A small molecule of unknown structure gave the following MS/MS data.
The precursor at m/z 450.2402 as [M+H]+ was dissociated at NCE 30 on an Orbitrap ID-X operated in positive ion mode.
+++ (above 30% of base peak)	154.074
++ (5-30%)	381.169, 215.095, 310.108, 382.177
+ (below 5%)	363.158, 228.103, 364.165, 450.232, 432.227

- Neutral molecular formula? C26H31N3O4
- What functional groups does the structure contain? lactam; benzene ring; piperazine; pyrrolidine
- SMILES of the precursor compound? C=CC(C)(C)C1(CC2NC(=O)C3CCCN3C2=O)C(=O)Nc2cc3c(cc21)C=CC(C)(C)O3
- Name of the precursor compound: Asperversiamide H
- Give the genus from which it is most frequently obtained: Aspergillus
